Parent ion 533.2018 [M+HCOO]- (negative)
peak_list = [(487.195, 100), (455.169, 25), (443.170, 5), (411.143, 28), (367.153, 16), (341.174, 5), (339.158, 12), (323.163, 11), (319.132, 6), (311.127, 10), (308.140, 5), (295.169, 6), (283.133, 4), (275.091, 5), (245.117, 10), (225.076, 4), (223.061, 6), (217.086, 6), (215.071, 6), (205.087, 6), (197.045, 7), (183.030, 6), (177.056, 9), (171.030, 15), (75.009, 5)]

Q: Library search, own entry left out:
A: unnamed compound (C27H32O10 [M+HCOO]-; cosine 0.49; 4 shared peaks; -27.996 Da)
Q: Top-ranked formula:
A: C26H32O9
Q: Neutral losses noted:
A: CH2O2 (formic acid from the adduct) to 487.195
Q: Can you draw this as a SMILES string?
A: C=C1CC2C3(C)C(=C(O)C(=O)C2(C)C2(C(=O)OC)C(=O)C(C)OC(=O)C12C)C(C)(C)C(=O)CC3O
Q: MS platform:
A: Orbitrap ID-X, MSn scans merged into one pseudo-MS2
Q: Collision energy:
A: NCE 15/20/40/60 merged
